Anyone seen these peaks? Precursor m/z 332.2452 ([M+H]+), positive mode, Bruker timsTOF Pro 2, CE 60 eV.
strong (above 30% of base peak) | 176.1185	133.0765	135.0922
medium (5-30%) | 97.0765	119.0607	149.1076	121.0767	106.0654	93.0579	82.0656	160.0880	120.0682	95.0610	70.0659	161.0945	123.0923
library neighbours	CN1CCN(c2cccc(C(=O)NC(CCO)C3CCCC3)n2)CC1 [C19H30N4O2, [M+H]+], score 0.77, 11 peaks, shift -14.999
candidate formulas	C15H30FN5O2 (-1.3 ppm), C18H29N5O (+2.2 ppm), C18H37NS2 (+3.6 ppm), C13H29F4N5 (+6.1 ppm), C17H33NO5 (+6.2 ppm); 8 CHNOPSFCl formulas within 10 ppm
formula	C18H29N5O
smiles	CN1CCN(c2cccc(C(=O)NCC(C3CC3)N(C)C)n2)CC1
